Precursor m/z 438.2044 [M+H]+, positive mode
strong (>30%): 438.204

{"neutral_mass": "437.1976", "candidate_formulas": "C22H24FN7O2 (-1.0 ppm), C21H34ClF2NO2S (+1.0 ppm), C21H31N3O5S (-3.0 ppm), C13H31F3N7O2PS (+4.9 ppm); 75 CHNOPSFCl formulas within 5 ppm", "formula": "C22H24FN7O2", "instrument": "Orbitrap ID-X", "collision_energy": "20% (normalized)"}
